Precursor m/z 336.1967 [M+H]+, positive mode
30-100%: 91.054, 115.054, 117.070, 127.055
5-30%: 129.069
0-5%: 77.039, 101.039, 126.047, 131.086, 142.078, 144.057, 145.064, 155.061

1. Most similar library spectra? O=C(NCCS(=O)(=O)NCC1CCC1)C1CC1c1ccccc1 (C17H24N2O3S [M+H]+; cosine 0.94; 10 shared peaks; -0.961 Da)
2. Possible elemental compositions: C15H25N7S (+0.6 ppm), C22H25NO2 (+2.7 ppm), C16H27F2NO4 (-4.2 ppm), C14H30ClN5S (-4.8 ppm), C19H29NO2S (-7.4 ppm); 25 CHNOPSFCl formulas within 10 ppm
3. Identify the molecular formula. C22H25NO2
4. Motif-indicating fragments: 91.054 = benzyl/tropylium; 77.039 = phenyl
5. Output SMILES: O=C(NCC1(c2ccccc2)CCOCC1)C1CC1c1ccccc1
6. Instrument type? Bruker timsTOF Pro 2
7. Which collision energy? 60 eV
8. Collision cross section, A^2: 184.8
